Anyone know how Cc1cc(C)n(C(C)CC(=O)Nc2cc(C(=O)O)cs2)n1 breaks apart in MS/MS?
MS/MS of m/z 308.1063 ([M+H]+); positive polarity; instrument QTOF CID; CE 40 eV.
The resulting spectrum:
69.0343 190
97.0766 999
100.0220 75
123.0921 279
123.9856 72
126.0014 143
141.9962 102
144.0118 195
165.1031 65
194.0278 66
